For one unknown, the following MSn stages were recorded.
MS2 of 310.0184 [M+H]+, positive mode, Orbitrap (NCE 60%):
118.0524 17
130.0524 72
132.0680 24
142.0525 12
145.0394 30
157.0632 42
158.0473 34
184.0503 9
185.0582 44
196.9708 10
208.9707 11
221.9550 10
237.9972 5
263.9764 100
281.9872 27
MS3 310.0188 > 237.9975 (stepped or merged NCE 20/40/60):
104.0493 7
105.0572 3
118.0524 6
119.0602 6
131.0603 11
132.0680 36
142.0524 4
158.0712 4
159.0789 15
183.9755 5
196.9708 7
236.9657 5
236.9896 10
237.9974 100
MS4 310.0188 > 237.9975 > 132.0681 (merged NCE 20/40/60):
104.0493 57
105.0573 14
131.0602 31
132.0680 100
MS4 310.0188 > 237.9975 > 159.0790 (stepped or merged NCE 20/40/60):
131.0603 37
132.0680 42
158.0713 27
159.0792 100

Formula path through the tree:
C12H13BrN3O2+ -(C3H4O2)-> C9H9BrN3+ -(Br)-> C9H9N3+
Question: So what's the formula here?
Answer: C12H12BrN3O2
Question: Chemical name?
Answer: ethyl 5-amino-1-(3-bromophenyl)-1H-pyrazole-4-carboxylate
Question: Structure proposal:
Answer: CCOC(=O)c1cnn(-c2cccc(Br)c2)c1N
